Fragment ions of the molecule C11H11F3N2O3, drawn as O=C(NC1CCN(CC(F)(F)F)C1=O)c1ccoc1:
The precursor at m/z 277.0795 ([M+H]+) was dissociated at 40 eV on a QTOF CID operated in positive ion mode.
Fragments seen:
# MAJOR
95.0136
# MODERATE
146.0414 [C6H6F2NO+]; 166.0480 [C6H7F3NO+]
# MINOR
94.0302; 110.0220 [C3H3F3N+]; 138.0531 [C5H7F3N+]
